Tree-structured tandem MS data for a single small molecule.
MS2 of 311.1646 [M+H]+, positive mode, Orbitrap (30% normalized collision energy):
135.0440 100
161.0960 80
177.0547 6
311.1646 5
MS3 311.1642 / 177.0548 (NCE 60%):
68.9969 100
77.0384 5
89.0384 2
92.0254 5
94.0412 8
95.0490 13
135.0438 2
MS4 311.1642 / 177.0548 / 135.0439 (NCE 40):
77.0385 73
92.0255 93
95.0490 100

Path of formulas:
C20H23O3+, minus C10H14 gives C10H9O3+, minus C2H2O gives C8H7O2+
1. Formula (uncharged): C20H22O3
2. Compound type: Chalcones and dihydrochalcones
3. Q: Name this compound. Avobenzone
4. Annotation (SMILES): COc1ccc(C(=O)CC(=O)c2ccc(C(C)(C)C)cc2)cc1
